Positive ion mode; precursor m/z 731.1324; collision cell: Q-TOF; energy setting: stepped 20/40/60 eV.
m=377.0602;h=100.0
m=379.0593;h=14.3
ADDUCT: [2M+Na]+
NEUTRAL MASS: 354.0708
FORMULA: C15H18N2O4S2
FRAGMENTS: 377.0602 C15H18N2NaO4S2+
